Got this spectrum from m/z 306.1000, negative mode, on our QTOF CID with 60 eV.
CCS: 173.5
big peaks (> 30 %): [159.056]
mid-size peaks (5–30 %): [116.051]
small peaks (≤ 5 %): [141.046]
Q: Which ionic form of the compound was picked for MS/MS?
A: [M-H]-
Q: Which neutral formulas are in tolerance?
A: C9H18F4N3O2P (0.0 ppm), C16H13N5O2 (+1.1 ppm), C7H19ClFN5O5 (+4.6 ppm), C12H21NO6S (-5.5 ppm); 40 CHNOPSFCl formulas within 10 ppm
Q: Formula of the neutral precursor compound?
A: C16H13N5O2
Q: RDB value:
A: 13
Q: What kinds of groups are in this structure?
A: amide, benzene ring
Q: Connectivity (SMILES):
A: NC(=O)c1cccc(NC(=O)c2ccccc2-n2ccnn2)c1
